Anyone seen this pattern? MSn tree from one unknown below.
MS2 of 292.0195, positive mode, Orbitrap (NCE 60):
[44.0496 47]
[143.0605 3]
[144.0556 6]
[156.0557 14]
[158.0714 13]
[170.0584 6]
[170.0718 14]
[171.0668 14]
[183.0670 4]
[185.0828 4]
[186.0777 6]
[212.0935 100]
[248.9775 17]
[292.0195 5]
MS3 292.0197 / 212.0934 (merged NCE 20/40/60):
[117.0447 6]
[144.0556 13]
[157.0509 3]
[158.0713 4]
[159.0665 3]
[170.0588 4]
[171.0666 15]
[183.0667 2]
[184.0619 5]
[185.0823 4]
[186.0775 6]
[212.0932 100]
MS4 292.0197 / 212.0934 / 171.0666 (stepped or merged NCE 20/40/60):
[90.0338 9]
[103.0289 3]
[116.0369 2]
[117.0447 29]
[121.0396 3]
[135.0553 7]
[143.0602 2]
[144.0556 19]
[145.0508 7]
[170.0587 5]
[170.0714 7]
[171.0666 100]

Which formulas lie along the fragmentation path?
C11H11BrN5+, minus BrH gives C11H10N5+, minus C2H3N gives C9H7N4+
How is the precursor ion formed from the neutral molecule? [M+H]+. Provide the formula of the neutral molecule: C11H10BrN5. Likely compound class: Organoheterocyclic compounds > Diazanaphthalenes > Benzodiazines. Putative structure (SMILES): Brc1c(NC2=NCCN2)ccc2nccnc12. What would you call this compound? brimonidine.
